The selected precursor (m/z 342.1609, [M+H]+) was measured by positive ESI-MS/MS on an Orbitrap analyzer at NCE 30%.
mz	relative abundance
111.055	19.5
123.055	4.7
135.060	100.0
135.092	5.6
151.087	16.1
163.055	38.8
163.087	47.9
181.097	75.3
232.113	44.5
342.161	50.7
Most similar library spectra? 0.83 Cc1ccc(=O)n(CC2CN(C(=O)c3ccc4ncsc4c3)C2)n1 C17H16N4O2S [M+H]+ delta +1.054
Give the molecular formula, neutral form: C19H20FN3O2
Which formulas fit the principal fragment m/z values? 232.113 C14H15FNO+, 163.087 C9H11N2O+, 163.055 C10H8FO+, 151.087 C8H11N2O+, 135.092 C8H11N2+, 135.060 C9H8F+, 123.055 C6H7N2O+, 111.055 C5H7N2O+
Unsaturation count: 11
What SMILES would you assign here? Cc1ccc(=O)n(CC2CN(C(=O)C3(c4ccc(F)cc4)CC3)C2)n1
